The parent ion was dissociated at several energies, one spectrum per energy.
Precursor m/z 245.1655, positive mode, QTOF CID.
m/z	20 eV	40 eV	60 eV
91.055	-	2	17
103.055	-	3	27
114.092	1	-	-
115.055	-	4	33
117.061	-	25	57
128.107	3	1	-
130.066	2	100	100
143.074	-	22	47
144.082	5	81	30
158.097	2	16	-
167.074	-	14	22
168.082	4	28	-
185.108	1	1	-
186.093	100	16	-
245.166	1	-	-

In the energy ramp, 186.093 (C12H12NO+) starts as the base peak and 130.066 (C9H8N+) ends as it.
Adduct	[M+H]+
Fragments	186.093 C12H12NO+; 168.082 C12H10N+; 167.074 C12H9N+; 158.097 C11H12N+; 144.082 C10H10N+; 143.074 C10H9N+; 130.066 C9H8N+; 115.055 C9H7+
Formula	C15H20N2O
Smiles	c1cccc2[nH]cc(CCCC(=O)NC(C)C)c12
